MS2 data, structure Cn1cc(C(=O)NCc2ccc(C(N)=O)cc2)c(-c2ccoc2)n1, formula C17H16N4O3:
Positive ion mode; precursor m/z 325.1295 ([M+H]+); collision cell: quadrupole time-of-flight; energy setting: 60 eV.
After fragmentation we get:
77.039 <138> C6H5+
78.034 <44>
79.055 <107> C6H7+
91.054 <24> C7H7+
92.050 <61> C6H6N+
106.030 <60>
106.065 <999> C7H8N+
119.061 <127> C7H7N2+
134.024 <35>
147.056 <384> C8H7N2O+
175.050 <65> C9H7N2O2+
Ion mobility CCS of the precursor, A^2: 181.5
